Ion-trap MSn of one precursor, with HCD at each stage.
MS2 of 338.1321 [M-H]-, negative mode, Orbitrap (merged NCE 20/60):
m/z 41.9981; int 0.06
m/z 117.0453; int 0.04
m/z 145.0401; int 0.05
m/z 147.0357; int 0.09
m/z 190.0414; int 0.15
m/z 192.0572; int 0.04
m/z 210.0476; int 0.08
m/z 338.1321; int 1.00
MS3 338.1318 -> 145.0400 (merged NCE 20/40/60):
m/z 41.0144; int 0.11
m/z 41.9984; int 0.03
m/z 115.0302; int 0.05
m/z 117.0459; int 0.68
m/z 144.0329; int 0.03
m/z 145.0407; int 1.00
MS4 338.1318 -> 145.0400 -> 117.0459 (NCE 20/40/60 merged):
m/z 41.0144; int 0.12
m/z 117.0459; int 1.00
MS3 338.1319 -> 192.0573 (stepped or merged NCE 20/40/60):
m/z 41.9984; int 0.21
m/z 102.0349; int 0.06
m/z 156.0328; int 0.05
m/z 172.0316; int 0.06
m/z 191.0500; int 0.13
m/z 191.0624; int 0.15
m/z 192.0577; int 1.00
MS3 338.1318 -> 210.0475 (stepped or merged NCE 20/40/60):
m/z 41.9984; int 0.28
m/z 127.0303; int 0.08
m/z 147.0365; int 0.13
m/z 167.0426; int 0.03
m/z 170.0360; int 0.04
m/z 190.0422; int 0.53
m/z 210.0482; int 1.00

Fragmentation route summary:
C16H18F2N3O3- -(C8H13F2NO2)-> C8H5N2O- -(CO)-> C7H5N2-
C16H18F2N3O3- -(C7H11FO2)-> C9H7FN3O-
C16H18F2N3O3- -(C4H13FO3)-> C12H5FN3-
Formula: C16H19F2N3O3
Name: 2-(difluoromethyl)-N-[4-(2-hydroxyethyl)oxan-4-yl]-1H-1,3-benzodiazole-4-carboxamide
Smiles: O=C(NC1(CCO)CCOCC1)c1cccc2[nH]c(C(F)F)nc12
